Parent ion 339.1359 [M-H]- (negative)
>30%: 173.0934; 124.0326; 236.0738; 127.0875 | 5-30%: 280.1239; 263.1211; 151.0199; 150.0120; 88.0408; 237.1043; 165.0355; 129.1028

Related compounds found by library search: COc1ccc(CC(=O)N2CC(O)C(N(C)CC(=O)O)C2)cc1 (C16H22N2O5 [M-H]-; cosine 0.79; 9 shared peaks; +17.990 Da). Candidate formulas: C16H21FN2O5 (-0.8 ppm), C22H19F3 (-2.1 ppm), C19H21ClN4 (-6.8 ppm), C12H25FN4O2S2 (+8.5 ppm); 62 CHNOPSFCl formulas within 10 ppm. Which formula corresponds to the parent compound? C16H21FN2O5. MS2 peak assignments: 236.0738 C12H11FNO3-, 173.0934 C7H13N2O3-, 124.0326 C7H5FO-. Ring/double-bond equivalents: 7. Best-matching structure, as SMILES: COc1ccc(CC(=O)N2CC(O)C(N(C)CC(=O)O)C2)cc1F. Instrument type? Bruker timsTOF Pro 2. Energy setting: 40 eV. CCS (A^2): 186.3.
